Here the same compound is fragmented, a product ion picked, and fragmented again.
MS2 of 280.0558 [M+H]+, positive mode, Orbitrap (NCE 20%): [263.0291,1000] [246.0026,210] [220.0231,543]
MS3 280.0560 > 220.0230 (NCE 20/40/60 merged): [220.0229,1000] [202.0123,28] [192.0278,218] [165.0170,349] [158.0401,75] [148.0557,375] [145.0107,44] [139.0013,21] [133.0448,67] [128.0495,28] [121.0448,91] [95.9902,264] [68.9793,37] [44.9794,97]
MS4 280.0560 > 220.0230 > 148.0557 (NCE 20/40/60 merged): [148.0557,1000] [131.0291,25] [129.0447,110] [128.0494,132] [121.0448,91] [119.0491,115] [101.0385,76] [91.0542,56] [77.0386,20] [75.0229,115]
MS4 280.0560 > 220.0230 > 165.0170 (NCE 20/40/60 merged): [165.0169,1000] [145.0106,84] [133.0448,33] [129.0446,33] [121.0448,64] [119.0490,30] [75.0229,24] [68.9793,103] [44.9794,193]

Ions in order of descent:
C12H11FN3O2S+ -(CH4N2O)-> C11H7FNOS+ -(C2HNO)-> C9H6FS+
MolecularFormula:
C12H10FN3O2S
Identified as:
TPCA-1
Resolved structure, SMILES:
NC(=O)Nc1sc(-c2ccc(F)cc2)cc1C(N)=O
